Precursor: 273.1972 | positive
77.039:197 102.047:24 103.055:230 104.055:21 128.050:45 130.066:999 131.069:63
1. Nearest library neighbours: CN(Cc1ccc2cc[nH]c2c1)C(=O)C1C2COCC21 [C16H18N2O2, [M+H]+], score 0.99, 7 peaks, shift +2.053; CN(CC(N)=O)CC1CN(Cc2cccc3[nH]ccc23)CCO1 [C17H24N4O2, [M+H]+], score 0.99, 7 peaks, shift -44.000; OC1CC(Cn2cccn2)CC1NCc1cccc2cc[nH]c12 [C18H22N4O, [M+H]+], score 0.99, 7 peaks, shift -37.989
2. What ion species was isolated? [M+H]+
3. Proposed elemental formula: C17H24N2O
4. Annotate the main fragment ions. 130.066 C9H8N+, 128.050 C9H6N+, 77.039 C6H5+
5. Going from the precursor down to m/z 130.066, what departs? C8H17NO
6. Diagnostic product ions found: 77.039 = phenyl
7. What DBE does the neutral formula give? 7
8. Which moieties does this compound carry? alcohol; tertiary amine; benzene ring; indole; piperidine
9. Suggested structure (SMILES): CCC1(CO)CCN(Cc2ccc3cc[nH]c3c2)CC1
10. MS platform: Bruker timsTOF Pro 2
11. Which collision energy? 60 eV
